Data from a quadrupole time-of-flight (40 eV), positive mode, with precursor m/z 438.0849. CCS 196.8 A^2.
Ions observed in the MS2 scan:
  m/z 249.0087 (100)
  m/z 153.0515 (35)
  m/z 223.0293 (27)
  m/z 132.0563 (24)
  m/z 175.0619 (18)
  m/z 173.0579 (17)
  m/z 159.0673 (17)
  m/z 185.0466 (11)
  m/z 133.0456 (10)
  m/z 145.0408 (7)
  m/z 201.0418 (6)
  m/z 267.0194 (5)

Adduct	[M+H]+
Neutral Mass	437.0769
Precursor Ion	C18H15F3N5O3S+
Fragments	173.0579 C9H8F3+; 153.0515 C9H7F2+
Formula	C18H14F3N5O3S
Rdbe	13
Groups	amide; aniline nitrogen; sulfonamide; benzene ring; trifluoromethyl
Smiles	C(=O)(NCCc1ccc(C(F)(F)F)cc1)c1nc2n(n1)-c1ccccc1S(=O)(=O)N2
